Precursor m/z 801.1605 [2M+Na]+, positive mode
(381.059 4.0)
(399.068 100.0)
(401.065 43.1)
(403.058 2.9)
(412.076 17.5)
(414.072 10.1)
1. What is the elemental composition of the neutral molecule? C20H20ClNO3S
2. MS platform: Bruker timsTOF Pro 2
3. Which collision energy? 40 eV
4. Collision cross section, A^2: 269.2
